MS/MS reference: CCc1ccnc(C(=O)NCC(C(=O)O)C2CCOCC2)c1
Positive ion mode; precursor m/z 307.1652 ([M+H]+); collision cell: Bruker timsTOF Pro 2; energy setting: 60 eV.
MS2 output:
abundant (> 30 %): 106.065
less abundant (5–30 %): 67.054; 77.039; 79.054; 91.055; 95.049
low abundance (≤ 5 %): 65.039; 81.070; 134.060
Ion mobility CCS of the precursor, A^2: 175.9
